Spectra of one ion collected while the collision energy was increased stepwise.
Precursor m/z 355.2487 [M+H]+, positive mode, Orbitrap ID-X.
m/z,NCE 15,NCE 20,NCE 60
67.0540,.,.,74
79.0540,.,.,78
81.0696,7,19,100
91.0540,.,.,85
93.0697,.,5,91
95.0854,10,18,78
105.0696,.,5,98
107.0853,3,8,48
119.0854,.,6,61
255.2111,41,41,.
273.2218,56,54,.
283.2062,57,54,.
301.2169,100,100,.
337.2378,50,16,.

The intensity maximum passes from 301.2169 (C20H29O2+) at low energy to 81.0696 (C6H9+) at high energy.
fragments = 337.2378 C20H33O4+; 301.2169 C20H29O2+; 283.2062 C20H27O+; 273.2218 C19H29O+; 255.2111 C19H27+; 119.0854 C9H11+; 107.0853 C8H11+; 105.0696 C8H9+
formula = C20H34O5
class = Diterpenoids
smiles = CC1CCC2(CO)C(C(=O)O)=CCCC2C1(C)CCC(CO)CCO
